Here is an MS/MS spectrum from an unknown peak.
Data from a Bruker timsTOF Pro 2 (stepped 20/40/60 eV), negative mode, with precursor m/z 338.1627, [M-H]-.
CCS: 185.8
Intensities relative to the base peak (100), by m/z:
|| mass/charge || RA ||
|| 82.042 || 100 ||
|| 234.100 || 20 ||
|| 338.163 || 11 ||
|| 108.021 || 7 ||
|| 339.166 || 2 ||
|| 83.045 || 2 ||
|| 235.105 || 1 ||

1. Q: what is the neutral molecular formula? C18H21N5O2
2. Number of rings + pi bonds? 11
3. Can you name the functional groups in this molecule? urea; benzene ring; pyrazole
4. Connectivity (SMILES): Cc1noc(C)c1CNC(=O)Nc1ccnn1CCc1ccccc1
